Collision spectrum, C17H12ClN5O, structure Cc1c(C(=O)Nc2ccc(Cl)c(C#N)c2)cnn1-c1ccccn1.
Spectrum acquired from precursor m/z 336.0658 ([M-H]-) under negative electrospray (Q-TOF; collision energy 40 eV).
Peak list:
High (over 30%): 151.0071
Mid (5 to 30%): 158.0723 / 93.0458
Low (up to 5%): 176.9855 / 117.0461
